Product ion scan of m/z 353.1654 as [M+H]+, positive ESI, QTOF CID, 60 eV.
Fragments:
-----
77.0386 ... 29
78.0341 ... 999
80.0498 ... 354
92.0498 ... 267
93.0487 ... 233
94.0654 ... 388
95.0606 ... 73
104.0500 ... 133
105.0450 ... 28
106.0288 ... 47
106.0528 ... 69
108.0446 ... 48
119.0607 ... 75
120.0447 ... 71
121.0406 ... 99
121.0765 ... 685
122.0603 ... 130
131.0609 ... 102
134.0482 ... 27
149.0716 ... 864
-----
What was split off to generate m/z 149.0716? C8H16N2O2S. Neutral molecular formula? C16H24N4O3S. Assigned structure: n1cccc(C(=O)N2CC(S(=O)(=O)NC3CCCC3)C2)c1N(C)C.
